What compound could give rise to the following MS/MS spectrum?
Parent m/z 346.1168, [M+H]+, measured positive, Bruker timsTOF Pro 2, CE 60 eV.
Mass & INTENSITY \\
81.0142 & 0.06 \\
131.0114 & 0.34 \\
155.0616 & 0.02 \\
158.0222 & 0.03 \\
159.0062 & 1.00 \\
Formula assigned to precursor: C18H15F3N3O+. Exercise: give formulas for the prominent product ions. 159.0062 C7H2F3O+, 131.0114 C6H2F3+. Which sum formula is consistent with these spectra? C18H14F3N3O. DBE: 12. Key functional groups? amide, benzene ring, pyrazole, aryl fluoride. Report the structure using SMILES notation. O=C(Nc1cc(C)nn1-c1ccc(C)cc1)c1c(F)cc(F)cc1F. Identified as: 2,4,6-trifluoro-N-[3-methyl-1-(4-methylphenyl)-1H-pyrazol-5-yl]benzamide.
